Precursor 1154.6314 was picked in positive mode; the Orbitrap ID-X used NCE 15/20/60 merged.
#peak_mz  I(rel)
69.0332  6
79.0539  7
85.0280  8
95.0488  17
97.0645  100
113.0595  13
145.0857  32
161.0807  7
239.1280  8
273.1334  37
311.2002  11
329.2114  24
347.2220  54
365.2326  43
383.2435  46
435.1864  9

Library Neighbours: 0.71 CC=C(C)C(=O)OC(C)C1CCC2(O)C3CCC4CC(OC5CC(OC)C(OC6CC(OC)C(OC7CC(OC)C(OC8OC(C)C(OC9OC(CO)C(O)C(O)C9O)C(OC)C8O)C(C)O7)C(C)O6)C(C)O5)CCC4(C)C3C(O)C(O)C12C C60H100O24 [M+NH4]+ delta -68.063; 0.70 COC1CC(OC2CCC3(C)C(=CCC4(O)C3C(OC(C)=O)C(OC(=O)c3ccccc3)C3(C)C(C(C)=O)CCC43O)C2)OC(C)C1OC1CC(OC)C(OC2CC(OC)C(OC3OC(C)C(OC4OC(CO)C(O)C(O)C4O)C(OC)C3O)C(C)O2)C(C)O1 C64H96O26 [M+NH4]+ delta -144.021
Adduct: [M+NH4]+
Neutral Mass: 1136.5979
Formula: C55H92O24
Rdbe: 10
Class: Steroidal glycosides
Np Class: Terpenoids / Steroids / Pregnane steroids
Smiles: COC1CC(OC2CCC3(C)C(=CCC4(O)C3C(O)C(O)C3(C)C(C(C)O)CCC43O)C2)OC(C)C1OC1CC(OC)C(OC2CC(OC)C(OC3OC(C)C(OC4OC(CO)C(O)C(O)C4O)C(OC)C3O)C(C)O2)C(C)O1
Reported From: Hoya carnosa
